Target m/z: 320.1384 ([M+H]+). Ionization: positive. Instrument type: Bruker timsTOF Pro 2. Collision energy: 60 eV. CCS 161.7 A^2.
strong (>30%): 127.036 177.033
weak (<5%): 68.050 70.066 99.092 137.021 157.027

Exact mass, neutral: 319.1308
Formula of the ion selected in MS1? C14H18F4N3O+
Q: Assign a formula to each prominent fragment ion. 99.092 C5H11N2+
Annotation, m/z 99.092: C5H11N2+
The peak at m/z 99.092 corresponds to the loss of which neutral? C9H7F4NO
Neutral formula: C14H17F4N3O
Total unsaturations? 6
Annotated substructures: tertiary amine, urea, benzene ring, trifluoromethyl, aryl fluoride
Propose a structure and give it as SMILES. C(F)(F)(F)c1cc(F)ccc1CN1CCCN(C(N)=O)CC1
